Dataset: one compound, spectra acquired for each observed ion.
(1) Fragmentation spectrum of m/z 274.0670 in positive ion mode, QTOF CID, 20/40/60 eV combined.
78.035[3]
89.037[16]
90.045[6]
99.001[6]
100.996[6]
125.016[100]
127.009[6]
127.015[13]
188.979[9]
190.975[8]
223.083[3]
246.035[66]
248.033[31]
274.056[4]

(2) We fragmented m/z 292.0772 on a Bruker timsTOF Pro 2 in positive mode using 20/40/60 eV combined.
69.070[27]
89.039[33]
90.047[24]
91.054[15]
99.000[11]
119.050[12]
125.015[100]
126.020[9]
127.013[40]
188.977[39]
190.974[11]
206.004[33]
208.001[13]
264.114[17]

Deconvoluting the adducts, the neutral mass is 291.0703 from 274.0670 as [M+H-H2O]+, 291.0699 from 292.0772 as [M+H]+.
What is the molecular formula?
C12H18ClNO3S
Main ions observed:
from the [M+H-H2O]+ precursor, 246.035 C10H13ClNO2S+; 188.979 C7H6ClO2S+; 125.016 C7H6Cl+; 90.045 C7H6+; 89.037 C7H5+
Write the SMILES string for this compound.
CCC(CCO)NS(=O)(=O)c1cccc(Cl)c1C
